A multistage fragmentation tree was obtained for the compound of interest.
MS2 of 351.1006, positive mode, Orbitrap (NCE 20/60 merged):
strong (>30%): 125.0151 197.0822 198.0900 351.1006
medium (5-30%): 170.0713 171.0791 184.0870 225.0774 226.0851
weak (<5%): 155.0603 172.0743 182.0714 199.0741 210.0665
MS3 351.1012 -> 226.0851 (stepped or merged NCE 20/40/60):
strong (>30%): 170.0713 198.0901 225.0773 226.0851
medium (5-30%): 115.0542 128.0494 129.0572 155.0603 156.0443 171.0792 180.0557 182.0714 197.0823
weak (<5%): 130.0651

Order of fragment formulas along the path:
C19H16ClN4O+ -(C7H6Cl)-> C12H10N4O+
1. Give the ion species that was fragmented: [M+H]+
2. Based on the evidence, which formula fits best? C19H15ClN4O
3. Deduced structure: Nc1n[nH]c2cc(-c3ccc(=O)n(Cc4cccc(Cl)c4)c3)ccc12
